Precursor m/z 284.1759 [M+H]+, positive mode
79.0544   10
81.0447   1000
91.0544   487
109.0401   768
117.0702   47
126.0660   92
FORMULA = C17H21N3O
FRAGMENTS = 126.0660 C5H8N3O+, 117.0702 C9H9+, 109.0401 C5H5N2O+, 91.0544 C7H7+, 81.0447 C4H5N2+
SMILES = O=C(Cc1ccn[nH]1)NC1(Cc2ccccc2)CCCC1
INSTRUMENT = Bruker timsTOF Pro 2
COLLISION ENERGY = 40 eV
CCS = 167.6
